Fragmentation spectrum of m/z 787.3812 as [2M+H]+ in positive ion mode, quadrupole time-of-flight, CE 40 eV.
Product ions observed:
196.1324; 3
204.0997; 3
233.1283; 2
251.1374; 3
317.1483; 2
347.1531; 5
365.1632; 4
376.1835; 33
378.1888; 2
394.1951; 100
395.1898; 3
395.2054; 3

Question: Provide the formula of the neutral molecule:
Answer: C20H25F2N3O3
Question: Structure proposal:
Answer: CC(=O)NCC12CC(C(=O)NCc3cccc(F)c3F)(C1)C1(CCNCC1)O2
